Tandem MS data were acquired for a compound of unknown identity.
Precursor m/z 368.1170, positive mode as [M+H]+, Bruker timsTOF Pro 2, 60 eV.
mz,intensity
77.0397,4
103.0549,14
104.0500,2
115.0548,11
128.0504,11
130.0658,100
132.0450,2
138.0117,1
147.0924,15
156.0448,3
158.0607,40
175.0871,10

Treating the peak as [M+H]+ leaves a neutral of 368.1170 - 1.0073 = 367.1097 Da.
109 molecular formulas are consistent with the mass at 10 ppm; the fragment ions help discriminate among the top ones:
C13H18ClN9S +0.8 ppm, 100%
C15H15F2N5O4 +1.4 ppm, 100%
C18H17N5O2S -1.6 ppm, 100%
C20H18ClN3O2 +2.6 ppm, 100%
Tied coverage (C20H18ClN3O2 / C13H18ClN9S). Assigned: C20H18ClN3O2 | +2.6 ppm | RDBE 13
Taking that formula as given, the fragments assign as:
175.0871 C10H11N2O+, loss of C10H8ClNO
158.0607 C10H8NO+, loss of C10H11ClN2O
147.0924 C9H11N2+, loss of C11H8ClNO2
130.0658 C9H8N+, loss of C11H11ClN2O2
128.0504 C9H6N+, loss of C11H13ClN2O2
77.0397 C6H5+, loss of C14H14ClN3O2; phenyl
These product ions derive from O=C1NCCN(Cc2cc3ccccc3[nH]c2=O)C1c1ccccc1Cl, molecular formula C20H18ClN3O2.
No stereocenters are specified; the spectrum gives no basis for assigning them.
